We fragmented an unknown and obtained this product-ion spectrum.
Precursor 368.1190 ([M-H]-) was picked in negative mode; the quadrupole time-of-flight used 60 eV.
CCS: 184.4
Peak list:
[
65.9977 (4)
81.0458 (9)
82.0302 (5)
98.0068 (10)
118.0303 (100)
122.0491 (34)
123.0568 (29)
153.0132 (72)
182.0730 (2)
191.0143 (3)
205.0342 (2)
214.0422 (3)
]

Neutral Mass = 369.1259
Precursor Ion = C18H18N5O2S-
Fragments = 153.0132 C6H5N2OS-, 123.0568 C6H7N2O-, 81.0458 C4H5N2-
Formula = C18H19N5O2S
Rdbe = 12
Groups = phenol; methoxy; thioether; benzene ring; pyrimidine
Smiles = c1ccc(-c2nnc(SCc3nc(C)cc(O)n3)n2CC=C)c(OC)c1
Name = 2-({[5-(2-methoxyphenyl)-4-(prop-2-en-1-yl)-4H-1,2,4-triazol-3-yl]sulfanyl}methyl)-6-methylpyrimidin-4-ol
